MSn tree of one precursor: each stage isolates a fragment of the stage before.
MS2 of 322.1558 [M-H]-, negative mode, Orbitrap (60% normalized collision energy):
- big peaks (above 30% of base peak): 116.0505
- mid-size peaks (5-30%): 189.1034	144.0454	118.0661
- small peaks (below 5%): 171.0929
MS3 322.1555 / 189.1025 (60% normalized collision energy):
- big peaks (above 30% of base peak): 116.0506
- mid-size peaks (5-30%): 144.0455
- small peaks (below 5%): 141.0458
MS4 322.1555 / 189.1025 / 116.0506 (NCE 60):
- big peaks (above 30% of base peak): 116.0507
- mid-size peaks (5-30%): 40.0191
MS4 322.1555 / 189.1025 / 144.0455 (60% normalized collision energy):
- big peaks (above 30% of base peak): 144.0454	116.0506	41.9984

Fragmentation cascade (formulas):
C19H20N3O2-, minus C8H7NO gives C11H13N2O-, minus C3H7NO gives C8H6N-
C19H20N3O2-, minus C8H7NO gives C11H13N2O-, minus C2H7N gives C9H6NO-
Formula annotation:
C19H21N3O2
Structure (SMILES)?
CCNC(=O)C1Cc2ccccc2N1C(=O)NCc1ccccc1
